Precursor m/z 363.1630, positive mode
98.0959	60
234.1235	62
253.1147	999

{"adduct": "[M+H]+", "formula": "C18H20F2N4O2", "rdbe": "10", "smiles": "Cc1cnc(OCC2CCCN(C(=O)Nc3c(F)cccc3F)C2)nc1", "instrument": "Orbitrap ID-X", "collision_energy": "NCE 20%"}
